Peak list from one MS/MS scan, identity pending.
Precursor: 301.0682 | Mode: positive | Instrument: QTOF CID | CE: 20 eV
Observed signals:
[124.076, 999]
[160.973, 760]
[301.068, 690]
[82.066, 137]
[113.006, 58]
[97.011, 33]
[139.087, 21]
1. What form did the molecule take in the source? [M+H]+
2. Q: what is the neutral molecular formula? C12H16N2O3S2
3. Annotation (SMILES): Cc1ccc(S(=O)(=O)NCCc2c(C)noc2C)s1
